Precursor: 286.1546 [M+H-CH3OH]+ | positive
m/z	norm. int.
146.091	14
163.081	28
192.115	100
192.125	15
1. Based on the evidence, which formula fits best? C17H23N3O3
2. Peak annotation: 192.125 C11H16N2O+, 192.115 C10H14N3O+
3. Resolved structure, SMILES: n1c(C2CC2)noc1C1(OC)CCN(C(=O)C2CC=CC2)CC1
4. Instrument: Bruker timsTOF Pro 2
5. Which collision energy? 20 eV
6. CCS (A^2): 162.8
